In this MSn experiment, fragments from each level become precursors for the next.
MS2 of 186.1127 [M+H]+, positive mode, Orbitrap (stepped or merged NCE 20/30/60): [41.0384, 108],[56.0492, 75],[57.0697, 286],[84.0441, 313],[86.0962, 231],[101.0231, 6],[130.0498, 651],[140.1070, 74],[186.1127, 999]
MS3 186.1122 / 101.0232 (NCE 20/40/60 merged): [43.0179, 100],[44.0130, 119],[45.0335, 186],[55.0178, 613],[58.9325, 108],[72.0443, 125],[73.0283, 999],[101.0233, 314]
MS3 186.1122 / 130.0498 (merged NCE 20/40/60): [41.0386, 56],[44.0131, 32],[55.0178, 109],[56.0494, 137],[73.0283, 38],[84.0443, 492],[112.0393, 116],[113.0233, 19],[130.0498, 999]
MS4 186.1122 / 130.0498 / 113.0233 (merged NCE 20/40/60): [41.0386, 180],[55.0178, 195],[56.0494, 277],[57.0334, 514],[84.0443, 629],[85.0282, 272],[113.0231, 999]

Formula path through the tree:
C9H16NO3+, minus C5H11N gives C4H5O3+
C9H16NO3+, minus C4H8 gives C5H8NO3+, minus H3N gives C5H5O3+
Q: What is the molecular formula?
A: C9H15NO3
Q: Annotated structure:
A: CC(C)CN1CC(C(=O)O)CC1=O
